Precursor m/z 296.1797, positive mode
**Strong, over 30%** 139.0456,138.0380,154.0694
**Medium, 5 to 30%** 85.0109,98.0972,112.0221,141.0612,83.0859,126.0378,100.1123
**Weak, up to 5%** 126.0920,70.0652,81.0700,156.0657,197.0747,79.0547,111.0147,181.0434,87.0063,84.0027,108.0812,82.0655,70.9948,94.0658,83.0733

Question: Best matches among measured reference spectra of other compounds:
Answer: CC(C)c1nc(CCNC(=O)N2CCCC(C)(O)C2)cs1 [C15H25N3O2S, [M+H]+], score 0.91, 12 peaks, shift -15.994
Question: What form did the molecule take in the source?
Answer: [M+H]+
Question: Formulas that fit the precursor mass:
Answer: C15H25N3OS (+2.0 ppm), C20H22FN (-4.1 ppm), C12H23F2N3O3 (+5.7 ppm), C8H22FN9S (+7.2 ppm); 16 CHNOPSFCl formulas within 10 ppm
Question: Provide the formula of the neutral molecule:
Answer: C15H25N3OS
Question: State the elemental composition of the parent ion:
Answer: C15H26N3OS+
Question: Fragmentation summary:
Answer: 154.0694 C8H12NS+; 139.0456 C7H9NS+; 138.0380 C7H8NS+; 112.0221 C5H6NS+; 98.0972 C6H12N+
Question: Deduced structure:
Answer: CC(C)c1nc(CCNC(=O)N2CCCCC2C)cs1
Question: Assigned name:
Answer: 2-methyl-N-{2-[2-(propan-2-yl)-1,3-thiazol-4-yl]ethyl}piperidine-1-carboxamide
Question: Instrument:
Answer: Bruker timsTOF Pro 2
Question: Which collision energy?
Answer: 60 eV
Question: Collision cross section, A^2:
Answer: 171.9
